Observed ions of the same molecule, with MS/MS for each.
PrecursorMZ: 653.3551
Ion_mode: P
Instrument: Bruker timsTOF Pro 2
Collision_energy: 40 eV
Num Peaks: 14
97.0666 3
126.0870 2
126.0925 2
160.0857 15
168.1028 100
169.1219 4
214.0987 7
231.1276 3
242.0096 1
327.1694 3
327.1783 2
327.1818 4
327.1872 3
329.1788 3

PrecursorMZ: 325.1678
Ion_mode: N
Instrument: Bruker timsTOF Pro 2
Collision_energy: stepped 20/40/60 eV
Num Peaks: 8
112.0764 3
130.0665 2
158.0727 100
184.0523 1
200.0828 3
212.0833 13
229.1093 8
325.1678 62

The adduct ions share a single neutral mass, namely 326.1739 from 653.3551 as [2M+H]+, 326.1751 from 325.1678 as [M-H]-.
{"formula": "C18H22N4O2", "fragments": "from the [M-H]- precursor, 229.1093 C12H13N4O-; 212.0833 C12H10N3O-; 158.0727 C9H8N3-; 112.0764 C6H10NO-", "smiles": "c1(-c2cccc(NC(=O)CCNC(=O)C3CCCC3)c2)ccn[nH]1", "name": "3-(cyclopentylformamido)-N-[3-(1H-pyrazol-5-yl)phenyl]propanamide"}
